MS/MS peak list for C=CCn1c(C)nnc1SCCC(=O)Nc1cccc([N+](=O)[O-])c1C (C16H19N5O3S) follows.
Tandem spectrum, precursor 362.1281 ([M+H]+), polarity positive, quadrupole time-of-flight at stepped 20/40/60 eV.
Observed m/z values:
115.020 [0.08]
116.028 [0.04]
156.060 [1.00]
158.056 [0.06]
207.077 [0.05]
210.071 [0.58]
212.067 [0.03]
